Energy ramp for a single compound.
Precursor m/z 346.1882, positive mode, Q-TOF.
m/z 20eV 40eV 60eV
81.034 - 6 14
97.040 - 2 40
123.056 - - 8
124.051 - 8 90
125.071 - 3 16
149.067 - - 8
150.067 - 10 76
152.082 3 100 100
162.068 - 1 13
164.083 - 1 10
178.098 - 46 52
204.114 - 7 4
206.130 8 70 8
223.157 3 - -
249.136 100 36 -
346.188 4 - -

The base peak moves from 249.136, C12H17N4O2+, at the lowest energy to 152.082, C7H10N3O+, at the highest.
- Which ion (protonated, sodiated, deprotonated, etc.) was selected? [M+H]+
- Which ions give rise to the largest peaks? 249.136 C12H17N4O2+, 206.130 C11H16N3O+, 178.098 C9H12N3O+, 164.083 C8H10N3O+, 162.068 C8H8N3O+, 152.082 C7H10N3O+, 150.067 C7H8N3O+, 125.071 C6H9N2O+
- From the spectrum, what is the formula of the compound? C17H23N5O3
- Suggested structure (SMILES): c1(=O)c(N2CCC(NC(=O)NCc3ccoc3)CC2)nccn1CC
